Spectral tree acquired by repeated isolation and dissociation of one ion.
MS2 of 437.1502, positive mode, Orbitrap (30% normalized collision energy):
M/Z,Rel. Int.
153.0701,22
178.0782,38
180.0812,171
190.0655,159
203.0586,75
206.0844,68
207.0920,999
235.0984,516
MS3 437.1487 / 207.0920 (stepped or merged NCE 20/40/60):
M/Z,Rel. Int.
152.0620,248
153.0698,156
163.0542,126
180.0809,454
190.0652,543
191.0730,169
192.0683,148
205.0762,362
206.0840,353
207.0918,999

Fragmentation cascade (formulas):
C22H22ClN6O2+, minus C8H11ClN4O2 gives C14H11N2+
- Which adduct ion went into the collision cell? [M+H]+
- Based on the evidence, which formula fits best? C22H21ClN6O2
- Chemotaxonomic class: Benzenoids > Benzene and substituted derivatives > Biphenyls and derivatives
- Proper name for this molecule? Losartan carboxylic acid
- What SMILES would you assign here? CCCCc1nc(Cl)c(C(=O)O)n1Cc1ccc(-c2ccccc2-c2nn[nH]n2)cc1
